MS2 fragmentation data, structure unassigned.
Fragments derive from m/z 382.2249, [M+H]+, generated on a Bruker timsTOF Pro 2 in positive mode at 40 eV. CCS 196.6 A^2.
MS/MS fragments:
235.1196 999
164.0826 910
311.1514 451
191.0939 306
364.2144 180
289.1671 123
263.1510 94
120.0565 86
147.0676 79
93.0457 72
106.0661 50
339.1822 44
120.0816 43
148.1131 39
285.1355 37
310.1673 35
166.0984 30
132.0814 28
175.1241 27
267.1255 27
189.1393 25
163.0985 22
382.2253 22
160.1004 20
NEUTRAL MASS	381.2165
PRECURSOR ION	C21H28N5O2+
FORMULA	C21H27N5O2
SMILES	CCC1CN(c2ccccc2)CCN1C(=O)c1ccnc(N2CCOCC2)n1
